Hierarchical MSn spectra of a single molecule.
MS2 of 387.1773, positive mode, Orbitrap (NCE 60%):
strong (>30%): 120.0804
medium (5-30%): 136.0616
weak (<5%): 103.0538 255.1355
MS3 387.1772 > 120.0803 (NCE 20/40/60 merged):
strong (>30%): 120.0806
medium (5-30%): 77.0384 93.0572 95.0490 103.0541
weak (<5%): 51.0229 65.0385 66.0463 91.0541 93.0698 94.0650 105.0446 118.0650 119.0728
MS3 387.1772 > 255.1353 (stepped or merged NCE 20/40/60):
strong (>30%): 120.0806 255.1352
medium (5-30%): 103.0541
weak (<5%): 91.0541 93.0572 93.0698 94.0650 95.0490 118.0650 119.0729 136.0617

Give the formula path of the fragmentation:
C18H23N6O4+ -(C10H13N5O4)-> C8H10N+
C18H23N6O4+ -(C5H8O4)-> C13H15N6+
How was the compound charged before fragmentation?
[M+H]+
Which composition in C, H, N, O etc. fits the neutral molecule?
C18H22N6O4
Chemical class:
Purine nucleosides
Which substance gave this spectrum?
APNEA
Annotation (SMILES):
Nc1ccc(CCNc2ncnc3c2ncn3C2OC(CO)C(O)C2O)cc1
